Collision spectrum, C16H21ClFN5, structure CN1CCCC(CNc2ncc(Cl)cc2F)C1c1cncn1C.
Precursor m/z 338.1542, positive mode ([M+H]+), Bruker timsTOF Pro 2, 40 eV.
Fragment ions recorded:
83.0612 [211] C4H7N2+ | 94.0658 [83] C6H8N+ | 95.0626 [292] C5H7N2+ | 108.0811 [57] C7H10N+ | 110.0972 [1000] C7H12N+ | 120.0812 [42] C8H10N+ | 123.0922 [41] C7H11N2+ | 135.0926 [157] | 149.1079 [355] C9H13N2+ | 159.0127 [181] C6H5ClFN2+ | 161.1083 [174] | 180.1505 [549] C10H18N3+ | 307.1120 [42] C15H17ClFN4+
Ion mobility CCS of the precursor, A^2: 178.5
